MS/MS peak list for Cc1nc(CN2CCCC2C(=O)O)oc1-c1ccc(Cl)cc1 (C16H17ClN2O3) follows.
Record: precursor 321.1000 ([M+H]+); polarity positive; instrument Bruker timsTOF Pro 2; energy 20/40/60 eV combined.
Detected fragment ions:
HIGH, >30%: 137.0161, 206.0376 [C11H9ClNO+]. MID, 5-30%: 101.0393, 102.0471, 128.0715 [C6H10NO2+]. LOW, <5%: 100.0766 [C5H10NO+], 321.1004 [C16H18ClN2O3+].
CCS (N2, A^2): 177.5
